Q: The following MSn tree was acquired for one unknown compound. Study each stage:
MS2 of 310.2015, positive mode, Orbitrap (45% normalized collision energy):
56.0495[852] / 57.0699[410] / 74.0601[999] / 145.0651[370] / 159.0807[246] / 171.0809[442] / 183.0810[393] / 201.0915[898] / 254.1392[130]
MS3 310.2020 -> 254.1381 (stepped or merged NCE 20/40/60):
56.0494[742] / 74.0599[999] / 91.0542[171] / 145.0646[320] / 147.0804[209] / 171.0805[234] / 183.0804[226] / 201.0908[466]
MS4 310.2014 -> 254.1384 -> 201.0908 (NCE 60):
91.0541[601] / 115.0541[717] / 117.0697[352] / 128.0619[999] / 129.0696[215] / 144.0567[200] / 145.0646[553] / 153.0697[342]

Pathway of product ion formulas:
C17H28NO4+ -(C4H8)-> C13H20NO4+ -(H7NO2)-> C13H13O2+
Question: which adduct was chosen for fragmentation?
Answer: [M+H]+
Question: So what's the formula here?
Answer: C17H27NO4
Question: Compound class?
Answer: Benzenoids > Tetralins
Question: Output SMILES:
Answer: CC(C)(C)NCC(O)COc1cccc2c1CC(O)C(O)C2
Question: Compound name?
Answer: nadolol
